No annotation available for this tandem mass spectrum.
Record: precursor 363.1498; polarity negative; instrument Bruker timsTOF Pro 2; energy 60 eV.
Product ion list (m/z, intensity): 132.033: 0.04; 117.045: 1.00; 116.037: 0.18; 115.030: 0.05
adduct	[M-H]-
formula	C17H24N4O3S
smiles	CCCC1CCCN(C(=O)CNS(=O)(=O)c2c[nH]c3ncccc23)C1
